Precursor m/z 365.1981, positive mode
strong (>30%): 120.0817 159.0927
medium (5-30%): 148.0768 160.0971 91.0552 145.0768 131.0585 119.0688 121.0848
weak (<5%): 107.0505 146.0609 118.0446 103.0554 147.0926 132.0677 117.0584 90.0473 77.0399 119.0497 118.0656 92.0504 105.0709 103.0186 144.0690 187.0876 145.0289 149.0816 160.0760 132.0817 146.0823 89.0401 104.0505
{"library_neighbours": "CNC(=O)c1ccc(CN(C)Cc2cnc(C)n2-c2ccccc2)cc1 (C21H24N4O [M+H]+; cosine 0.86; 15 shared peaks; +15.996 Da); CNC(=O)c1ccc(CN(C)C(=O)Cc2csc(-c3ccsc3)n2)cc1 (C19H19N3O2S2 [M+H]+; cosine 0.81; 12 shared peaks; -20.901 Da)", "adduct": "[M+H]+", "formula": "C21H24N4O2", "fragments": "159.0927 C10H11N2+, 148.0768 C9H10NO+, 145.0768 C9H9N2+, 120.0817 C8H10N+, 91.0552 C7H7+", "diagnostic_ions": "91.0552 = benzyl/tropylium", "groups": "amide; benzene ring; imidazole", "smiles": "C(C(=O)N(C)Cc1ccc(C(=O)NC)cc1)n1c(CC)nc2ccccc21", "instrument": "Bruker timsTOF Pro 2", "collision_energy": "60 eV", "ccs": "182.7"}
